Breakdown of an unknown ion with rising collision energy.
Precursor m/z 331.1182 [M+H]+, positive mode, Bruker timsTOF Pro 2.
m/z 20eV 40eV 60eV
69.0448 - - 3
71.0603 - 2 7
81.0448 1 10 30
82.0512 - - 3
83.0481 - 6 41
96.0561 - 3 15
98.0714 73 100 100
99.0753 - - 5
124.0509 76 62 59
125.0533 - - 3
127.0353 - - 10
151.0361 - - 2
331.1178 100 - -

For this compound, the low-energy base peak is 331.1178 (C14H15F4N4O+) and the high-energy base peak is 98.0714 (C4H8N3+).
- Major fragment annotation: 124.0509 C5H6N3O+; 98.0714 C4H8N3+; 96.0561 C4H6N3+; 81.0448 C4H5N2+
- From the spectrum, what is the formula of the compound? C14H14F4N4O
- Exam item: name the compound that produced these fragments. 3-(1-methyl-1H-pyrazol-5-yl)-1-[1,1,1-trifluoro-2-(4-fluorophenyl)propan-2-yl]urea
- Elucidated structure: Cn1nccc1NC(=O)NC(C)(c1ccc(F)cc1)C(F)(F)F
